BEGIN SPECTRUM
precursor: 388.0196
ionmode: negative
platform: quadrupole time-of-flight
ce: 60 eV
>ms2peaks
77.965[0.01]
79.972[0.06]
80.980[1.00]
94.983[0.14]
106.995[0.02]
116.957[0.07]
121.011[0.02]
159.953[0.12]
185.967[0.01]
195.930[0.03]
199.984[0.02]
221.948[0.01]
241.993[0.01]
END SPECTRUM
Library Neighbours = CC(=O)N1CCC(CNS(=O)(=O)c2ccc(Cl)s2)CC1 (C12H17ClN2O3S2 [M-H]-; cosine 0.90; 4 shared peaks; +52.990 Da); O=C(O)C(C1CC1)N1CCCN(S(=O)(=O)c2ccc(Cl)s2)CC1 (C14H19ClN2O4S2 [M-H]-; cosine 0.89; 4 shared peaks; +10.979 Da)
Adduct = [M-H]-
Candidate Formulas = C14H16ClN3O4S2 (-0.5 ppm), C8H15ClF3N3O7S (-0.7 ppm), C12H12FN5O5S2 (+1.3 ppm); 198 CHNOPSFCl formulas within 10 ppm
Formula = C14H16ClN3O4S2
Smiles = o1nc(C2CC2)nc1C1CCC(CNS(=O)(=O)c2ccc(Cl)s2)O1
Name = 5-chloro-N-{[(2R,5S)-5-(3-cyclopropyl-1,2,4-oxadiazol-5-yl)oxolan-2-yl]methyl}thiophene-2-sulfonamide
